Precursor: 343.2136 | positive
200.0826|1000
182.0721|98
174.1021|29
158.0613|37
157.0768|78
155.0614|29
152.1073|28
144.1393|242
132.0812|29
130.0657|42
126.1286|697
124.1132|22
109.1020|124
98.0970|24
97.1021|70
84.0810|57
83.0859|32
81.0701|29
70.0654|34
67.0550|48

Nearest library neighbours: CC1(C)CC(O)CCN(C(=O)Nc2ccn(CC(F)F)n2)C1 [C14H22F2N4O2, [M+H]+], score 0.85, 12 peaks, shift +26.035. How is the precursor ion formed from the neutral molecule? [M+H]+. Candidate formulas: C13H32Cl2N6 (-0.7 ppm), C19H26N4O2 (+2.2 ppm), C13H28F2N4O4 (-4.5 ppm); 33 CHNOPSFCl formulas within 10 ppm. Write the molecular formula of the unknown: C19H26N4O2. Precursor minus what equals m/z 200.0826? C8H17NO. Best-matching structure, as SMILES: Cn1cc(-c2ccccc2)c(NC(=O)N2CCC(O)CC(C)(C)C2)n1. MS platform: Bruker timsTOF Pro 2. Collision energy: 40 eV. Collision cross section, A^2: 184.1.
